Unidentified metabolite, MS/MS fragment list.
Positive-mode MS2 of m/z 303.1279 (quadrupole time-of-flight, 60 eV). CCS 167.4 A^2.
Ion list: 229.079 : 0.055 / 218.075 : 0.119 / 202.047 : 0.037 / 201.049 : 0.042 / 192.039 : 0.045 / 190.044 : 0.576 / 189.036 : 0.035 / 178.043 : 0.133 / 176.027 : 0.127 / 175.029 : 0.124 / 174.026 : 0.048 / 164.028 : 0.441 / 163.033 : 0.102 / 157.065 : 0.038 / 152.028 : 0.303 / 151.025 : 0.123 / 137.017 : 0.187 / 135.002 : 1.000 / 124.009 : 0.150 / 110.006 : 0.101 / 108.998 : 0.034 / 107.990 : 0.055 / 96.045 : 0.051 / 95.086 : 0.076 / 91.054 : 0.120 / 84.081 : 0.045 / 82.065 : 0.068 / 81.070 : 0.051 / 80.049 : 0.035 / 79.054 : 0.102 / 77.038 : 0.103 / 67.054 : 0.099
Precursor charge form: [M+H]+. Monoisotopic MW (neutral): 302.1201. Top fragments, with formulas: 190.044 C9H8N3S+, 164.028 C7H6N3S+, 152.028 C6H6N3S+, 137.017 C6H5N2S+, 135.002 C6H3N2S+. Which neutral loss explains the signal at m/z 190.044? C6H11NO. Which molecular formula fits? C15H18N4OS. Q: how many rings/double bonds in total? 9. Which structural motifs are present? lactam, aniline nitrogen, piperidine, thiophene, pyrimidine. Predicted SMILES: O=C1CC(C2CCCCN2c2ncnc3sccc23)CN1. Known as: 4-(1-{thieno[2,3-d]pyrimidin-4-yl}piperidin-2-yl)pyrrolidin-2-one.
